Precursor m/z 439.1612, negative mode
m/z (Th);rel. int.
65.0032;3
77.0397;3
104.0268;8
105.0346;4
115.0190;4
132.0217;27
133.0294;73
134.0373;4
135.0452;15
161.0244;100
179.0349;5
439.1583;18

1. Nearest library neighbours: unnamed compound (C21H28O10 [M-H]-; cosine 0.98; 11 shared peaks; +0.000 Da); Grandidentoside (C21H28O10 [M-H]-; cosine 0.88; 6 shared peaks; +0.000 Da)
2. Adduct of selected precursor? [M-H]-
3. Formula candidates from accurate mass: C21H28O10 (+0.5 ppm), C19H34Cl2F4S (-2.2 ppm), C11H25F4N8O4P (+2.8 ppm), C18H20N10O4 (+3.6 ppm); 110 CHNOPSFCl formulas within 5 ppm
4. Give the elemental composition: C21H28O10
5. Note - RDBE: 8
6. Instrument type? Orbitrap ID-X, MSn scans merged into one pseudo-MS2
7. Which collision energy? stepped or merged NCE 20/40/45/60
